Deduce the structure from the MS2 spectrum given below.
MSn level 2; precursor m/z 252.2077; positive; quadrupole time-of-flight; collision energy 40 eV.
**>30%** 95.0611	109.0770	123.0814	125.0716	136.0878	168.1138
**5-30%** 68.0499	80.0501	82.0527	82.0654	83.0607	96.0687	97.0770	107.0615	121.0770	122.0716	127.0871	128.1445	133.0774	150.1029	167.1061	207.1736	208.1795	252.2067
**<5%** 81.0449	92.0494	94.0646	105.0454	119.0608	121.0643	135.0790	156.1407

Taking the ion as [M+H]+, the neutral mass is 252.2077 - 1.0073 = 251.2004 Da.
Formula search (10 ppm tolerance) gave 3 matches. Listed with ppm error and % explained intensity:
C11H26FN3O2 -1.9 ppm, 3%
C14H25N3O +2.6 ppm, 97%
C7H22FN9 +8.8 ppm, 14%
C14H25N3O explains m/z 123.0814 as C8H11O+, a fragment for which C7H22FN9 has no subformula.
Scoring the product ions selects C14H25N3O (mass error +2.6 ppm, RDBE 4).
My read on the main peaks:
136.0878 C7H10N3+, loss of C7H16O
125.0716 C6H9N2O+, loss of C8H17N
123.0814 C8H11O+, loss of C6H15N3
109.0770 C6H9N2+, loss of C8H17NO
95.0611 C5H7N2+, loss of C9H19NO
Bond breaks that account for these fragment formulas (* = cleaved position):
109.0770 *CC(*)c1cnn(C)c1
95.0611 *C(*)c1cnn(C)c1
These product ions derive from n1(C)cc(C2CN(CCC(C)(C)C)CCO2)cn1, molecular formula C14H25N3O.
